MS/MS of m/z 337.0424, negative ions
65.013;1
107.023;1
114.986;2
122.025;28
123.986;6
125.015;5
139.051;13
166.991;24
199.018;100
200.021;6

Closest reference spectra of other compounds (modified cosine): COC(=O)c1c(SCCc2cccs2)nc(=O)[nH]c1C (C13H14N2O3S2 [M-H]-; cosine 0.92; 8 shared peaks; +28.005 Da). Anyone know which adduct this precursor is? [M-H]-. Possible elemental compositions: C16H10F4N2S (-1.2 ppm), C15H15ClN2O3S (+1.4 ppm), C19H12FO3P (-3.4 ppm), C7H14Cl2F2N6O3 (+7.2 ppm); 125 CHNOPSFCl formulas within 10 ppm. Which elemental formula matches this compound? C15H15ClN2O3S. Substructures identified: ester, methoxy, thioether, benzene ring, pyrimidine, aryl chloride. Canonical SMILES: COC(=O)c1c(SCCc2ccccc2Cl)nc(=O)[nH]c1C. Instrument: Bruker timsTOF Pro 2. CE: 40 eV. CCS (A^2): 177.1.
